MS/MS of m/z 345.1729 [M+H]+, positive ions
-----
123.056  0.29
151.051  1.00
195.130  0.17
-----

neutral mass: 344.1649
formula: C18H21FN4O2
fragments: 195.130 C11H16FN2+; 151.051 C7H7N2O2+
rdbe: 10
groups: amide, aniline nitrogen, benzene ring, aryl fluoride
smiles: CCCN1CCN(C(=O)Cn2nc(C)ccc2=O)c2cc(F)ccc21
instrument: Bruker timsTOF Pro 2
collision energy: 20 eV
